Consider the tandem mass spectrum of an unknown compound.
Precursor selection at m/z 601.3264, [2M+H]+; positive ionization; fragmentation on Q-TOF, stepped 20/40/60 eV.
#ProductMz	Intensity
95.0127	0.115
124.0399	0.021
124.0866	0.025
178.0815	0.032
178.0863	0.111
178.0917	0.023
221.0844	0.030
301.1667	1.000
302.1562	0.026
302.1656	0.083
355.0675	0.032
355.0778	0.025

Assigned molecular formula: C16H20N4O2. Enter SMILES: Cc1ccc(N(C)C2CCN(C(=O)c3ccoc3)CC2)nn1.
